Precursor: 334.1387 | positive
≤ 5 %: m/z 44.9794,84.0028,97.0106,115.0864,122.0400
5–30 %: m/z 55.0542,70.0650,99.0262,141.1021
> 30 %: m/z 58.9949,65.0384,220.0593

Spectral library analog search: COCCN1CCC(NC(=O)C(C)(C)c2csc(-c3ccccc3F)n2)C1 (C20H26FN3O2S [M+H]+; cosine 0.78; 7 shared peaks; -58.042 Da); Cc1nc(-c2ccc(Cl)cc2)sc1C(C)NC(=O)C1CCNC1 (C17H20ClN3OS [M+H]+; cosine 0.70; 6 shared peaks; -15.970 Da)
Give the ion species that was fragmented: [M+H]+
Predicted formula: C17H20FN3OS
Any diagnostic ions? 70.0650 = pyrrolinium (proline/pyrrolidine immonium)
2D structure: Cc1nc(-c2ccc(F)cc2)sc1C(C)NC(=O)C1CCCN1
Instrument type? Orbitrap ID-X, MSn scans merged into one pseudo-MS2
Energy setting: merged NCE 15/20/40/60
